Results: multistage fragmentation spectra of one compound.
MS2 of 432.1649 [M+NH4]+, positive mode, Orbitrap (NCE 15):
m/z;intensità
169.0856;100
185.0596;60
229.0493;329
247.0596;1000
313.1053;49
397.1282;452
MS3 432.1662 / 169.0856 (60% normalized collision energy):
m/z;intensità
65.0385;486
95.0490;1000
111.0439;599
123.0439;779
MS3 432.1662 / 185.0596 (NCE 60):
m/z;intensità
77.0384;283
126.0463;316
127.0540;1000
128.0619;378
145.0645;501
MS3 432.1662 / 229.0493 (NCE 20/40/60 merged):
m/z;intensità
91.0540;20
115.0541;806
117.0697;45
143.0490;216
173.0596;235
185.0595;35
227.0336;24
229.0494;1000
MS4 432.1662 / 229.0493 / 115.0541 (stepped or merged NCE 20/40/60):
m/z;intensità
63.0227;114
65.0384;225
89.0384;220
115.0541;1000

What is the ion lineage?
C22H26NO8+, minus C13H13NO5 gives C9H13O3+
C22H26NO8+, minus C10H17NO6 gives C12H9O2+
C22H26NO8+, minus C9H17NO4 gives C13H9O4+, minus C4H2O4 gives C9H7+
Give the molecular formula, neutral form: C22H22O8
What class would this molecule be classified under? Lignans, neolignans and related compounds > Lignan lactones > Podophyllotoxins
Natural-product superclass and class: Shikimates and Phenylpropanoids; Lignans; Arylnaphthalene and aryltetralin lignans
Propose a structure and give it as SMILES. COc1cc(C2c3cc4c(cc3C(O)C3COC(=O)C23)OCO4)cc(OC)c1OC
Identified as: podophyllotoxin
